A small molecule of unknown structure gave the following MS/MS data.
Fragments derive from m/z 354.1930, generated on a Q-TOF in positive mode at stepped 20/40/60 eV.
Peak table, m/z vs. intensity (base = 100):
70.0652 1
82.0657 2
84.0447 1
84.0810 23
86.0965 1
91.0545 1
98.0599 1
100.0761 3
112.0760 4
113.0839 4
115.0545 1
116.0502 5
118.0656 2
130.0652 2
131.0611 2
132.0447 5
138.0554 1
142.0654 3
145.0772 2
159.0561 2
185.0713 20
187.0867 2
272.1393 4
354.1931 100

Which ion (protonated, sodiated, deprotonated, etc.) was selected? [M+H]+
Molecular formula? C19H23N5O2
Please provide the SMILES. Cc1nccn1Cc1cccc(-c2noc(C3CN(C)CC(C)O3)n2)c1
